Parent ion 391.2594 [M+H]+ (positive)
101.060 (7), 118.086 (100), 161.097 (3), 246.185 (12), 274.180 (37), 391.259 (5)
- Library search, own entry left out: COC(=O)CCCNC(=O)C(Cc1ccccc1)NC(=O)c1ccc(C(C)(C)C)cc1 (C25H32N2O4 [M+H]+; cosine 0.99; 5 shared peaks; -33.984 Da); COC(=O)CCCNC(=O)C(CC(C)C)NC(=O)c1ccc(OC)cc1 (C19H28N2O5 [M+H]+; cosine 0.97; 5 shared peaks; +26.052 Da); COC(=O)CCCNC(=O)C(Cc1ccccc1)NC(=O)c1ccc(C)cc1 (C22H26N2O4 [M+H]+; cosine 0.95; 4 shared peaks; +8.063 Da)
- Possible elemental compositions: C22H40ClFS (-0.5 ppm), C22H34N2O4 (+0.7 ppm), C15H34N8O2S (-1.1 ppm), C12H32F2N8O4 (+1.7 ppm); 17 CHNOPSFCl formulas within 5 ppm
- From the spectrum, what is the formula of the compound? C22H34N2O4
- Can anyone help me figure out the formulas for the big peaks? 274.180 C17H24NO2+, 246.185 C16H24NO+, 118.086 C5H12NO2+
- In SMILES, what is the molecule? COC(=O)CCCNC(=O)C(CC(C)C)NC(=O)c1ccc(C(C)(C)C)cc1
- Instrument: Orbitrap ID-X
- CE: 15% (normalized)
